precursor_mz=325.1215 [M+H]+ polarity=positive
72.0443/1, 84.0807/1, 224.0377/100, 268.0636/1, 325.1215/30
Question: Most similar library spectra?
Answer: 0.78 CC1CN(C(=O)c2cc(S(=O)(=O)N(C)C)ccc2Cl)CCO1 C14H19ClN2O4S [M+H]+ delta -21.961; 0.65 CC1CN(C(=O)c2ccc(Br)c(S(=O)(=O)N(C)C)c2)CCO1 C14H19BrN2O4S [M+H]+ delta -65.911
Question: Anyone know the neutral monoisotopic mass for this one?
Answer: 324.1144
Question: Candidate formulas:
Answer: C15H20N2O4S (-0.5 ppm), C15H17F5O2 (-2.0 ppm), C15H18ClFN4O (-3.4 ppm), C16H21FN2S2 (+3.7 ppm), C12H21FN2O5S (-4.0 ppm); 29 CHNOPSFCl formulas within 5 ppm
Question: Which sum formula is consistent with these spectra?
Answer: C15H20N2O4S
Question: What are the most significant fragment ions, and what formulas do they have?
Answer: 224.0377 C10H10NO3S+
Question: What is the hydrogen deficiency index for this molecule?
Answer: 7
Question: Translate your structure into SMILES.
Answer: CC1CN(C(=O)c2cccc(N3CCCS3(=O)=O)c2)CCO1
Question: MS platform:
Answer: Orbitrap ID-X
Question: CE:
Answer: 20% (normalized)
